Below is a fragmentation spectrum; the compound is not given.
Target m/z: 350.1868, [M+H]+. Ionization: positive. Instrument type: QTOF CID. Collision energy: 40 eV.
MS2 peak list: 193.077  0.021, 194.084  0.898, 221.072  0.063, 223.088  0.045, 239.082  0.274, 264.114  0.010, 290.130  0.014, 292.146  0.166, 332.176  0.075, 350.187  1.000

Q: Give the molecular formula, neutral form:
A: C21H23N3O2
Q: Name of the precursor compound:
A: 2-{1-[4-(1H-1,3-benzodiazol-1-yl)benzoyl]pyrrolidin-2-yl}propan-2-ol
Q: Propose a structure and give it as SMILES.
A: CC(C)(O)C1CCCN1C(=O)c1ccc(-n2cnc3ccccc32)cc1
